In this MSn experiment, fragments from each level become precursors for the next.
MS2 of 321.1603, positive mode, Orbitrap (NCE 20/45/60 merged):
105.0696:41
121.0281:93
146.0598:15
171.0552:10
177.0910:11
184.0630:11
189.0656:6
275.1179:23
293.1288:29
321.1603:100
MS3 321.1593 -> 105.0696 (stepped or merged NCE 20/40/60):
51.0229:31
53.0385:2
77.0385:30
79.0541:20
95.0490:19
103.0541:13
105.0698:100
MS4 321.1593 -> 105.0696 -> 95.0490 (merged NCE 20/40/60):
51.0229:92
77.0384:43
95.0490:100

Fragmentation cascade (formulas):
C20H21N2O2+ -(C12H12N2O2)-> C8H9+
{"adduct": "[M+H]+", "formula": "C20H20N2O2", "smiles": "CC(C)COc1ccc(C(=O)Nc2cccc3ncccc23)cc1"}
